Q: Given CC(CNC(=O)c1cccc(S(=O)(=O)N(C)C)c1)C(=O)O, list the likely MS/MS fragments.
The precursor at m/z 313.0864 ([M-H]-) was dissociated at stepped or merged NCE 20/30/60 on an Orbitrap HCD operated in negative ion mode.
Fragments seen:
41.9981 46
108.0119 3
220.0281 2
227.0491 54
313.0859 100
